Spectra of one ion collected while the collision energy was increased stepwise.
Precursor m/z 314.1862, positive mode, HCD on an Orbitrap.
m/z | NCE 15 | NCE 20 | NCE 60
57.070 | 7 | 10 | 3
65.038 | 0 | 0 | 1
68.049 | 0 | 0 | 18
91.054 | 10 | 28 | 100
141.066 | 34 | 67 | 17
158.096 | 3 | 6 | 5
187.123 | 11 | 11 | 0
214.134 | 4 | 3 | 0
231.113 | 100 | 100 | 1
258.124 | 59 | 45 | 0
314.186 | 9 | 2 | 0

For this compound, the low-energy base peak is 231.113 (C13H15N2O2+) and the high-energy base peak is 91.054 (C7H7+).
{"adduct": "[M+H]+", "fragments": "258.124 C14H16N3O2+; 231.113 C13H15N2O2+; 187.123 C12H15N2+; 91.054 C7H7+; 68.049 C4H6N+", "formula": "C18H23N3O2", "smiles": "CC(C)(C)OC(=O)N1CC2CC1C(C#N)N2Cc1ccccc1"}
